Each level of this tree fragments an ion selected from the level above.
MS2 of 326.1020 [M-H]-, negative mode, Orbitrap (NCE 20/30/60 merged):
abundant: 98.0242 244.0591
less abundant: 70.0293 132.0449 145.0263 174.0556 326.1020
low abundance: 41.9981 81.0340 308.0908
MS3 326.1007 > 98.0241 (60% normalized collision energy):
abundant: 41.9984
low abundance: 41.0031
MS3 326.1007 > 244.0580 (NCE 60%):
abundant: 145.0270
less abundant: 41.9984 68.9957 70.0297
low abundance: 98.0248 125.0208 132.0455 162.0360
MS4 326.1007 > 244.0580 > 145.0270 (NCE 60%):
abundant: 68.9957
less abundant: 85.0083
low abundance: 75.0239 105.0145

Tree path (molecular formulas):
C16H15F3NO3- -(C12H11F3O)-> C4H4NO2-
C16H15F3NO3- -(C2H7FO2)-> C14H8F2NO-
Formula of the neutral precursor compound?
C16H16F3NO3
Give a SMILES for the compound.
CC(O)(CNC(=O)c1ccccc1C(F)(F)F)Cc1ccco1
